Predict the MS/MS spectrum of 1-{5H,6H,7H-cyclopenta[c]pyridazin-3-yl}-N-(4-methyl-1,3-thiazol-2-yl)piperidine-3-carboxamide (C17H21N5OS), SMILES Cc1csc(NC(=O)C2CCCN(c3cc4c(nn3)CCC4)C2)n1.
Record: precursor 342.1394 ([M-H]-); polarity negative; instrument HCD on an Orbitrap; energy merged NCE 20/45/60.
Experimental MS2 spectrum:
Tall (over 30%): [113.017 [C4H5N2S-] / 270.135 / 342.139 [C17H20N5OS-]]
Medium (5 to 30%): [160.087 [C9H10N3-]]
Short (up to 5%): [41.014 / 112.009 [C4H4N2S-] / 134.072 [C7H8N3-] / 195.060 [C9H11N2OS-]]
